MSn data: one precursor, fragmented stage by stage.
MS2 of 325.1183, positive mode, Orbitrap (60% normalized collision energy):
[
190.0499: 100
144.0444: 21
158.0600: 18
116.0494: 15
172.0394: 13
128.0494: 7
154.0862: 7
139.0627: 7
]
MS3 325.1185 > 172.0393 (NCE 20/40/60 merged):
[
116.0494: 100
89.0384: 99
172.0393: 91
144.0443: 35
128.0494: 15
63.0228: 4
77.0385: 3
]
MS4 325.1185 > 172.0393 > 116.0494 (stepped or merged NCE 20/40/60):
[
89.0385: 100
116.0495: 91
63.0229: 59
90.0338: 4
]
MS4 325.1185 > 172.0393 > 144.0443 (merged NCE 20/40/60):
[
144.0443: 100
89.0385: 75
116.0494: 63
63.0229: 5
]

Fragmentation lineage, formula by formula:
C18H17N2O4+ -(C8H11NO2)-> C10H6NO2+ -(C2O2)-> C8H6N+
C18H17N2O4+ -(C8H11NO2)-> C10H6NO2+ -(CO)-> C9H6NO+
adduct	[M+H]+
formula	C18H16N2O4
smiles	COc1ccc(NC(=O)c2c[nH]c3ccccc3c2=O)c(OC)c1
name	N-(2,4-dimethoxyphenyl)-4-hydroxyquinoline-3-carboxamide
